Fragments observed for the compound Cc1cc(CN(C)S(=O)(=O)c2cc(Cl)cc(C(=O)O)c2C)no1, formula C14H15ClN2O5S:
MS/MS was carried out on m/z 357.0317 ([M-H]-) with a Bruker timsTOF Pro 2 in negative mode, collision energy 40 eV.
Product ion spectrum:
[82.030, 100] [125.017, 40] [164.027, 9] [188.978, 57] [189.034, 8] [218.005, 10]
CCS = 172.6
